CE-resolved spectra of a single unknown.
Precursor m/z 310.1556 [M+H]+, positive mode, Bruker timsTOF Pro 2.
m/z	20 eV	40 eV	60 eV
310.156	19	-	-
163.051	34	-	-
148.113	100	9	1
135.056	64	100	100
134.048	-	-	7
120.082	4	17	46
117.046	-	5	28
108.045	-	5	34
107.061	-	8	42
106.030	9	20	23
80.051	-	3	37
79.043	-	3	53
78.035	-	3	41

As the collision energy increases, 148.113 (C10H14N+) gives way to 135.056 (C7H7N2O+) as the dominant ion.
Which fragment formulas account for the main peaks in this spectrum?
163.051 C8H7N2O2+; 148.113 C10H14N+; 135.056 C7H7N2O+; 120.082 C8H10N+; 117.046 C7H5N2+; 108.045 C6H6NO+; 107.061 C6H7N2+; 106.030 C6H4NO+
Composition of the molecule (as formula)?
C18H19N3O2
Predicted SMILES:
C(=O)(CNC(=O)c1cccnc1)N1CCCc2ccc(C)cc21
